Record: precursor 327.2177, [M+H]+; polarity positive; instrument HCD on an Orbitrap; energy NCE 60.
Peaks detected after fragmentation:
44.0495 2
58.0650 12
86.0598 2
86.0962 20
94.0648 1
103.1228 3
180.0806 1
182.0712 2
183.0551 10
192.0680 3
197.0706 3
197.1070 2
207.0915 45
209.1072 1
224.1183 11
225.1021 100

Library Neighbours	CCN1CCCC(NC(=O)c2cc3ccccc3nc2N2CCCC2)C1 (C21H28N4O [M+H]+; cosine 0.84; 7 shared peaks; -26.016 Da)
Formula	C19H26N4O
Diagnostic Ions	58.0650 = dimethyliminium
Groups	amide; tertiary amine; benzene ring; pyrazole
Smiles	CN(C)CCCNC(=O)c1ccccc1-c1n[nH]c2c1CCCC2
